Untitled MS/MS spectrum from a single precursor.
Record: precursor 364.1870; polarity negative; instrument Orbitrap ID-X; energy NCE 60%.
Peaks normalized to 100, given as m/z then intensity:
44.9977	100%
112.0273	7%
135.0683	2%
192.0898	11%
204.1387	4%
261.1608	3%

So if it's [M+HCOO]-, the molecule itself is 364.1870 - 44.9982 = 319.1888 Da.
The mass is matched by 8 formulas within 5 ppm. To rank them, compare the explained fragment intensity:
C11H26N7O2P +0.7 ppm, 100%
C10H22FN9O2 +2.3 ppm, 100%
C17H25N3O3 -2.5 ppm, 100%
Result: C17H25N3O3 (-2.5 ppm, RDBE 7). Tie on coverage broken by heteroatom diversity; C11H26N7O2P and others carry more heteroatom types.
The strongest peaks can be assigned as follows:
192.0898 C10H12N2O2-, loss of C8H14NO3
112.0273 C4H4N2O2-, loss of C14H22NO3
Substructure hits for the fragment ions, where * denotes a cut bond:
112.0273 *C(=O)N(*)CC(=O)NC
Structure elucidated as CCc1cc(C(=O)N(CC(=O)NC)CC2CCC2)cn(C)c1=O; its formula is C17H25N3O3.
